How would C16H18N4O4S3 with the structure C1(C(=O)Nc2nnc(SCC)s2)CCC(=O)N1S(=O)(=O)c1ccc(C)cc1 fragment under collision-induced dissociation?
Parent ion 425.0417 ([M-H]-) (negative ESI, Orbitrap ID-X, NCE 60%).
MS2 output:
# major, over 30%
122.0355	155.0167 [C7H7O2S-]
# moderate, 5 to 30%
57.9752	63.9620 [O2S-]	278.0599
# minor, up to 5%
91.0548 [C7H7-]	107.0247 [C5H3N2O-]	147.0308	170.0275 [C7H8NO2S-]
